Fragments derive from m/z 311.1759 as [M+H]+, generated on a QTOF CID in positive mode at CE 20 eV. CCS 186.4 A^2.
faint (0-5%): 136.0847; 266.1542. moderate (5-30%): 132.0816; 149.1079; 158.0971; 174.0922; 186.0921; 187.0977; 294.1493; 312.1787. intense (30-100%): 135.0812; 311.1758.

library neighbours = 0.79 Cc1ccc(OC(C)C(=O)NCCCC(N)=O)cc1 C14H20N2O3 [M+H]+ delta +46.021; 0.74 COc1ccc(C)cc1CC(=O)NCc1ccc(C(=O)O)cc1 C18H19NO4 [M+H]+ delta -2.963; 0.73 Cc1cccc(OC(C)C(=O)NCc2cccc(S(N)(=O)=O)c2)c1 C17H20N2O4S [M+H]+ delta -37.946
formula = C19H22N2O2
precursor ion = C19H23N2O2+
smiles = Cc1cccc(OC(C)C(=O)Nc2cccc3c2CCNC3)c1
